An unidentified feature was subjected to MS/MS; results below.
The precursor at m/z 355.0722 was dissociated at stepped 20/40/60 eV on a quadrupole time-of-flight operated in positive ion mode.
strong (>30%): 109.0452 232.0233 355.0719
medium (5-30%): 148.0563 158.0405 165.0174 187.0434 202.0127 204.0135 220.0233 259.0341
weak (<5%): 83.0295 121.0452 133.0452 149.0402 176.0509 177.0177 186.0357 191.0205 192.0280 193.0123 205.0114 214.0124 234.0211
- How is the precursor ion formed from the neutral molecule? [M+H]+
- Top-ranked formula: C19H12F2N2OS
- What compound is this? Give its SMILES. O=c1[nH]c(Cc2ccc(F)cc2)nc2scc(-c3ccc(F)cc3)c12
- Proposed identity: 5-(4-fluorophenyl)-2-[(4-fluorophenyl)methyl]-3H,4H-thieno[2,3-d]pyrimidin-4-one
